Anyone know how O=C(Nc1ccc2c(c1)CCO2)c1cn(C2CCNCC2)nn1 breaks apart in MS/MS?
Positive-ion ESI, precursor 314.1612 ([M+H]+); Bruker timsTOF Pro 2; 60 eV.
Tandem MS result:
- 77.0378|41% = C6H5+
- 82.0653|60% = C5H8N+
- 84.0806|88% = C5H10N+
- 106.0657|43% = C7H8N+
- 115.0549|46%
- 117.0577|100% = C8H7N+
- 130.0647|70% = C9H8N+
- 134.0598|44% = C8H8NO+
Collision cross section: 191.8
